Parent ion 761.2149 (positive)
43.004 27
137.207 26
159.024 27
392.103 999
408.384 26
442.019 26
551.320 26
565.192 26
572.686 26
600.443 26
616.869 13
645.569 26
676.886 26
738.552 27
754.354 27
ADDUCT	[2M+Na]+
FORMULA	C21H20ClNO3
SMILES	Cc1c(C(=O)N2CCC(c3ccc(O)cc3)CC2)oc2ccc(Cl)cc12
NAME	4-[1-(5-chloro-3-methyl-1-benzofuran-2-carbonyl)piperidin-4-yl]phenol
INSTRUMENT	Bruker timsTOF Pro 2
COLLISION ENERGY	60 eV
CCS	286.0
